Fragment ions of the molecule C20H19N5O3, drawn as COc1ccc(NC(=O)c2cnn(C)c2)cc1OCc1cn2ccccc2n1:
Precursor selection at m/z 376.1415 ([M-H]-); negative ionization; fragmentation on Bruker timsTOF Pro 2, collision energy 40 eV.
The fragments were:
mz,intensity
230.0566,100
202.0622,24
122.0242,11
174.0668,8
187.0417,4
215.0313,4
186.0653,4
201.0544,2
Collision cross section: 195.1
